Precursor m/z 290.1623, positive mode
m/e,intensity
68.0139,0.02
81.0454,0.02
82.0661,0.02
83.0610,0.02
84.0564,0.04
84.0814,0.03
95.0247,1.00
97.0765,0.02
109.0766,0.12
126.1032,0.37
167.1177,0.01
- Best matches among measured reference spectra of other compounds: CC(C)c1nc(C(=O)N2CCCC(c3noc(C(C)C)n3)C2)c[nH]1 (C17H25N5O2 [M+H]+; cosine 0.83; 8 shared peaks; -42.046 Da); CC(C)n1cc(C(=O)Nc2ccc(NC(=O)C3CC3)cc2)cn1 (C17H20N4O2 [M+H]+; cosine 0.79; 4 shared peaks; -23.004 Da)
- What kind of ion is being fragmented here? [M+H]+
- Neutral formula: C14H19N5O2
- Top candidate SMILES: CC(C)c1nc(C2CCCN(C(=O)c3cnc[nH]3)C2)no1
- So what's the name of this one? 1-(1H-imidazole-5-carbonyl)-3-[5-(propan-2-yl)-1,2,4-oxadiazol-3-yl]piperidine
- MS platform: Bruker timsTOF Pro 2
- Collision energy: 60 eV
- CCS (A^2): 169.4
